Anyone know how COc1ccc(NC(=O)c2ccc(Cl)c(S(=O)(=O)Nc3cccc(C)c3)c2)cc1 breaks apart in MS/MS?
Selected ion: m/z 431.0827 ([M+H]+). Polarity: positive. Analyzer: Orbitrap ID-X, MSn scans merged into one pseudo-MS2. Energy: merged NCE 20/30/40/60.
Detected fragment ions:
       M/Z   Relative annotation
  107.0728        100     C7H9N+
  106.0651         95     C7H8N+
  431.0825         30 C21H20ClN2O4S+
   77.0385         16      C6H5+
  208.0756         16  C14H10NO+
   79.0542         16      C6H7+
  234.0317         15
  180.0808         11   C13H10N+
